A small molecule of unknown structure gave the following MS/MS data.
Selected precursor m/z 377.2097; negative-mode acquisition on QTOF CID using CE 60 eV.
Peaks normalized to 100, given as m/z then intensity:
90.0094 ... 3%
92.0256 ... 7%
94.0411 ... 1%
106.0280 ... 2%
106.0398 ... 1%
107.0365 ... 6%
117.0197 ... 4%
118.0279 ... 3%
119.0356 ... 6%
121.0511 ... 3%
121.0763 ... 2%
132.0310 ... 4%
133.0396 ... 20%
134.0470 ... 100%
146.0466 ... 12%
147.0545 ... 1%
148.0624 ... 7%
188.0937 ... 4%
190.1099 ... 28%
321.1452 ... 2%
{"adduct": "[M-H]-", "neutral_mass": "378.2168", "precursor_ion": "C21H25N6O-", "fragments": "190.1099 C9H12N5-, 146.0466 C6H4N5-, 134.0470 C5H4N5-", "formula": "C21H26N6O", "rdbe": "12", "groups": "lactam, aniline nitrogen, benzene ring, pyrazole, pyrimidine", "smiles": "CC(C)(C)n1ncc2c(NCC3CC(=O)N(Cc4ccccc4)C3)ncnc21", "name": "1-benzyl-4-[({1-tert-butyl-1H-pyrazolo[3,4-d]pyrimidin-4-yl}amino)methyl]pyrrolidin-2-one"}
